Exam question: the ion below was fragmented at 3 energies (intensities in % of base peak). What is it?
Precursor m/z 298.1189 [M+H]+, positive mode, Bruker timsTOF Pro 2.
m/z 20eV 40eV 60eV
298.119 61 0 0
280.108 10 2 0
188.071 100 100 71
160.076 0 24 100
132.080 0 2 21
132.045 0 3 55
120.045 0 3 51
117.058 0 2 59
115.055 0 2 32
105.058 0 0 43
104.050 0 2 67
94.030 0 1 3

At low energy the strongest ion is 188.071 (C11H10NO2+), but at high energy 160.076 (C10H10NO+) outgrows it.
Identify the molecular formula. C16H15N3O3. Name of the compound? N-(3-hydroxypyridin-2-yl)-4-(2-oxopyrrolidin-1-yl)benzamide. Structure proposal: O=C(Nc1ncccc1O)c1ccc(N2CCCC2=O)cc1.
